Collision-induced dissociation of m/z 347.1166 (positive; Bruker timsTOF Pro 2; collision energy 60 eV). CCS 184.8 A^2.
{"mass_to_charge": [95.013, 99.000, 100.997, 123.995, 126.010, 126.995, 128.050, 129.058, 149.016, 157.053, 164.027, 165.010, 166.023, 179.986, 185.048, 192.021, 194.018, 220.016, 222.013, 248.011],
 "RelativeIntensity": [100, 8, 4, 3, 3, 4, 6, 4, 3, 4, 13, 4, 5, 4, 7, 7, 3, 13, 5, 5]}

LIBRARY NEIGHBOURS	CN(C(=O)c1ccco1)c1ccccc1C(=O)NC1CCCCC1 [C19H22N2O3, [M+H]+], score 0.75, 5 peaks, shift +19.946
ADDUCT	[M+H]+
CANDIDATE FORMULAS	C18H19ClN2O3 (+2.6 ppm), C13H20Cl2N6O (+5.1 ppm), C18H19ClF4 (-5.3 ppm), C14H15FN8S (-9.0 ppm); 92 CHNOPSFCl formulas within 10 ppm
FORMULA	C18H19ClN2O3
GROUPS	amide, benzene ring, furan, aryl chloride
SMILES	O=C(Nc1ccc(Cl)c(C(=O)NC2CCCCC2)c1)c1ccco1
